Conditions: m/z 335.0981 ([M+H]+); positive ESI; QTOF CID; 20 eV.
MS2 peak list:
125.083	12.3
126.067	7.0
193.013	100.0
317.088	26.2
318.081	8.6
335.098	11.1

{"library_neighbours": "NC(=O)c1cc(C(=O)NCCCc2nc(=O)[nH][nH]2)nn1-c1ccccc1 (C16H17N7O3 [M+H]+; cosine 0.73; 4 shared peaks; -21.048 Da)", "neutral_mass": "334.0900", "formula": "C15H15FN4O2S", "precursor_ion": "C15H16FN4O2S+", "fragments": "317.088 C15H14FN4OS+; 193.013 C10H6FOS+; 125.083 C5H9N4+", "rdbe": "10", "smiles": "n1c(C(CO)NC(=O)c2sc3cccc(F)c3c2C)n[nH]c1C", "name": "4-fluoro-N-[(1S)-2-hydroxy-1-(5-methyl-1H-1,2,4-triazol-3-yl)ethyl]-3-methyl-1-benzothiophene-2-carboxamide"}
